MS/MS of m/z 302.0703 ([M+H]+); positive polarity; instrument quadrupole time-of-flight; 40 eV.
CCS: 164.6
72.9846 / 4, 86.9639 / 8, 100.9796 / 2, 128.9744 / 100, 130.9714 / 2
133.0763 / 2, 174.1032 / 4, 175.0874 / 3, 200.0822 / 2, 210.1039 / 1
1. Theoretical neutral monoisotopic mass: 301.0618
2. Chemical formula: C15H12ClN3O2
3. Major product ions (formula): 174.1032 C10H12N3+; 128.9744 C5H2ClO2+; 72.9846 C3H2Cl+
4. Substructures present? amide; benzene ring; furan; pyrazole; aryl chloride
5. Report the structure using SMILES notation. Cc1cc(NC(=O)c2ccoc2Cl)n(-c2ccccc2)n1
